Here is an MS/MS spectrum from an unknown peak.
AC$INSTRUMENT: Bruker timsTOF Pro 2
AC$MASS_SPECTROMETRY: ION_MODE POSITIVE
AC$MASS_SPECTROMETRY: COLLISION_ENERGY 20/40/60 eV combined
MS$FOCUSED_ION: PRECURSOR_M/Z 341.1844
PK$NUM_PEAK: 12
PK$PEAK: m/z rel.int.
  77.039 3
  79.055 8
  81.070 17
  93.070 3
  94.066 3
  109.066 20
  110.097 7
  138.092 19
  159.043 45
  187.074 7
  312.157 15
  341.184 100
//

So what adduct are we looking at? [M+H]+. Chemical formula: C18H23F3N2O. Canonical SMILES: CC(Cc1ccc(C(F)(F)F)cc1)NC(=O)C1CC12CCNCC2.
